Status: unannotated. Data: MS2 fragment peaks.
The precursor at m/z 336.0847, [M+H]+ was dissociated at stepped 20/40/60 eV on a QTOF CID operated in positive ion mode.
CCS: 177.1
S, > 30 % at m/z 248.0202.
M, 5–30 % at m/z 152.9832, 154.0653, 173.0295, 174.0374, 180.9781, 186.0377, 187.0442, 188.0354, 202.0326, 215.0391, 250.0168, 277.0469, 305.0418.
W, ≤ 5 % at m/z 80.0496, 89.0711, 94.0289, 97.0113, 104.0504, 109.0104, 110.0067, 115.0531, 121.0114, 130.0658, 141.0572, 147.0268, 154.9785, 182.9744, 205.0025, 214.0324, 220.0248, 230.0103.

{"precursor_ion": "C15H18N3O2S2+", "fragments": "305.0418 C14H13N2O2S2+; 248.0202 C12H10NOS2+; 202.0326 C11H8NOS+; 180.9781 C8H5OS2+; 152.9832 C7H5S2+", "formula": "C15H17N3O2S2", "rdbe": "9", "groups": "amide; thioether; thiophene", "smiles": "CNC(=O)CNC(=O)c1c(-n2cccc2)sc2c1CCSC2", "name": "N-methyl-2-{[2-(1H-pyrrol-1-yl)-4H,5H,7H-thieno[2,3-c]thiopyran-3-yl]formamido}acetamide"}
